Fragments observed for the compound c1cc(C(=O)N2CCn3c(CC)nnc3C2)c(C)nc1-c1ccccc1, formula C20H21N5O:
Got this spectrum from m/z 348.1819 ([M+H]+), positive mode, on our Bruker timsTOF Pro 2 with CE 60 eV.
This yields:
91.0549[4]
115.0546[23]
124.0873[2] C6H10N3+
128.0614[13]
140.0500[8]
141.0703[100]
151.0544[23] C12H7+
153.0575[34] C11H7N+
166.0657[7] C12H8N+
167.0733[70] C12H9N+
168.0807[52] C12H10N+
196.0765[5] C13H10NO+
223.0865[3] C14H11N2O+
Collision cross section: 194.6
